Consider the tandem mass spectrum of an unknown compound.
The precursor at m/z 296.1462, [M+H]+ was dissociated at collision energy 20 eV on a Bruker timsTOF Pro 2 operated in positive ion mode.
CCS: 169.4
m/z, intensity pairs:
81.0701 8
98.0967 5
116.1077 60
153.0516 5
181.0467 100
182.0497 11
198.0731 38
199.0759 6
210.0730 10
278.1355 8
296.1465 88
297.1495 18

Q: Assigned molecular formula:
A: C16H19F2NO2
Q: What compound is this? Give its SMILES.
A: Fc1ccc(C2CC2C(=O)NCCC2CCCO2)c(F)c1
